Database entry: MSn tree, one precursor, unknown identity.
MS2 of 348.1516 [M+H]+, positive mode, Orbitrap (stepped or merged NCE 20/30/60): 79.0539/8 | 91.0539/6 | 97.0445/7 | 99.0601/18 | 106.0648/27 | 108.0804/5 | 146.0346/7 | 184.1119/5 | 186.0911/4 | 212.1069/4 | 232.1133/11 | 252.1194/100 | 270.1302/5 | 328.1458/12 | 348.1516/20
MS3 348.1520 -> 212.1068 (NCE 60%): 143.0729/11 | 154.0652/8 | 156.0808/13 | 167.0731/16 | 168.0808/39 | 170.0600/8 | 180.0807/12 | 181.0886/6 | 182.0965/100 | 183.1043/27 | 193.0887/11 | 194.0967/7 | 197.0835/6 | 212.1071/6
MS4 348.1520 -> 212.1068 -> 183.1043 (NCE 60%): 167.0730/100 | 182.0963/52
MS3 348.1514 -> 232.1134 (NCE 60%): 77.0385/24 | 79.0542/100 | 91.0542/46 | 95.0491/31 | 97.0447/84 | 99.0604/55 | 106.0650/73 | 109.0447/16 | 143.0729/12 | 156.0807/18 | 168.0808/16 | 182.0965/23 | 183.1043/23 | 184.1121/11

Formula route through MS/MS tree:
C18H20F2N3O2+ -(C4H6F2N2O)-> C14H14NO+ -(CHO)-> C13H13N+
C18H20F2N3O2+ -(C4H5FN2O)-> C14H15FNO+
formula	C18H19F2N3O2
smiles	c1(NC(=O)C2CCCC(F)(F)C2)cccc(Cn2cccnc2=O)c1
name	3,3-difluoro-N-{3-[(2-oxo-1,2-dihydropyrimidin-1-yl)methyl]phenyl}cyclohexane-1-carboxamide
